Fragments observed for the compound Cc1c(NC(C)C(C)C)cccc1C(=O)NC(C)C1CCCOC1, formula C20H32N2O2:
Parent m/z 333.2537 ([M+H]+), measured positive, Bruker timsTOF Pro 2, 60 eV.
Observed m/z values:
77.0396 43 C6H5+
79.0552 55 C6H7+
91.0548 19 C7H7+
105.0704 15
106.0658 100 C7H8N+
118.0657 37 C8H8N+
132.0816 23 C9H10N+
133.0900 25 C9H11N+
134.0971 21 C9H12N+
146.0972 35 C10H12N+
160.1131 25 C11H14N+
161.1201 14 C11H15N+
CCS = 189.3
